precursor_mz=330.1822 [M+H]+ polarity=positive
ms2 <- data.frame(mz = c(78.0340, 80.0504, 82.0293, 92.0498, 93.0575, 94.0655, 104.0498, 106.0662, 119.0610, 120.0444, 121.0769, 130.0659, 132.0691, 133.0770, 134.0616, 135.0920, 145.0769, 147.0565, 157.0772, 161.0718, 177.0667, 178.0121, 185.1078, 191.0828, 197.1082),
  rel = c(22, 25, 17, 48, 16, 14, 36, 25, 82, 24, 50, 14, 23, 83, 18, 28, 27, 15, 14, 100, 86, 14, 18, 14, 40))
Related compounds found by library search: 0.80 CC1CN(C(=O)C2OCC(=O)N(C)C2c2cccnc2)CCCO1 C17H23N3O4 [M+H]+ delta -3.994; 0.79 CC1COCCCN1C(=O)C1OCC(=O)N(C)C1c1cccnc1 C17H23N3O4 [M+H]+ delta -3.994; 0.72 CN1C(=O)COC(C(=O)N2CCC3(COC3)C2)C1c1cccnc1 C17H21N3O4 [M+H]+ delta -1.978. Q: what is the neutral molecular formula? C18H23N3O3. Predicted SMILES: CN1C(=O)COC(C(=O)N2CCCC23CCC3)C1c1cccnc1. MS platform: Bruker timsTOF Pro 2. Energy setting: 60 eV. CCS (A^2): 185.1.
